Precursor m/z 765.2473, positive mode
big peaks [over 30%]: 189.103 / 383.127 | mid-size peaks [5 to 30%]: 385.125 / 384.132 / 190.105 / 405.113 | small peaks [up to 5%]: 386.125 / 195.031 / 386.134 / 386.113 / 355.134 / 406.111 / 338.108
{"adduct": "[2M+H]+", "formula": "C20H19ClN4O2", "precursor_ion": "C40H39Cl2N8O4+", "fragments": "383.127 C20H20ClN4O2+; 189.103 C11H13N2O+", "smiles": "CC(Nc1ccc2c(c1)NC(=O)CC2)c1nc(Cc2ccc(Cl)cc2)no1", "instrument": "Bruker timsTOF Pro 2", "collision_energy": "40 eV", "ccs": "254.2"}
